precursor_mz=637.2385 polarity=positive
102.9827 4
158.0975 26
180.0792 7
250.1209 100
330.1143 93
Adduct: [2M+Na]+
Formula: C16H21NO3S
Fragments: 330.1143 C16H21NNaO3S+, 250.1209 C15H17NNaO+, 180.0792 C11H11NNa+, 102.9827 CH4NaO2S+
Name: 1-{2',3'-dihydro-1'H-spiro[cyclopropane-1,4'-isoquinolin]-2'-yl}-2-methanesulfonyl-2-methylpropan-1-one
Smiles: CC(C)(C(=O)N1Cc2ccccc2C2(CC2)C1)S(C)(=O)=O
Instrument: Bruker timsTOF Pro 2
Collision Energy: 60 eV
Ccs: 243.4
